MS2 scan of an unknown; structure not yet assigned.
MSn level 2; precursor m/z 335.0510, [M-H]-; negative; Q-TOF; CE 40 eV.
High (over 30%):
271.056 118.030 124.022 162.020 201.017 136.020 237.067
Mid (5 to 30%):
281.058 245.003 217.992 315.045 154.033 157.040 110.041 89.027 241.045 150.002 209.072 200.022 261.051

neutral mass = 336.0580
precursor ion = C15H12FN2O4S-
fragments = 315.045 C15H11N2O4S-, 245.003 C11H5N2O3S-, 162.020 C8H4NO3-, 154.033 C7H8NOS-, 136.020 C7H3FNO-, 124.022 C6H6NS-, 118.030 C7H4NO-, 110.041 C6H5FN-
neutral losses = FH (hydrogen fluoride) to 315.045
formula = C15H13FN2O4S
rdbe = 10
groups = carboxylic acid; amide; benzene ring; thiazole; aryl fluoride
smiles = O=C(O)c1ccc(F)c(NC(=O)c2cnc(C3CCCO3)s2)c1
